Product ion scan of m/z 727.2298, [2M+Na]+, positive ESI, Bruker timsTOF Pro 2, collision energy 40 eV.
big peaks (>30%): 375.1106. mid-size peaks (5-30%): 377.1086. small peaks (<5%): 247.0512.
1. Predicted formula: C15H20N4O4S
2. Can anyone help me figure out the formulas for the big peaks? 247.0512 C10H12N2NaO2S+
3. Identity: 1-{[3-(2-methoxyethyl)-1,2,4-oxadiazol-5-yl]methyl}-1,2,3,4-tetrahydroquinoline-7-sulfonamide
4. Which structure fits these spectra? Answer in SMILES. C1CCN(Cc2nc(CCOC)no2)c2cc(S(N)(=O)=O)ccc21
